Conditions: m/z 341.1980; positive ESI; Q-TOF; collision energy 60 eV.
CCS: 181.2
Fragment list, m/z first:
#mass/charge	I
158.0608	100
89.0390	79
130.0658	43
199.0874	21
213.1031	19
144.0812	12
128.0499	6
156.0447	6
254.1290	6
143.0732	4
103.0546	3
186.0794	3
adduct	[M+H]+
neutral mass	340.1899
neutral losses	C4H9NO (morpholine) to 254.1290
formula	C19H24N4O2
smiles	C(C#N)CN(CCN1CCOCC1)C(=O)c1cc2ccccc2n1C
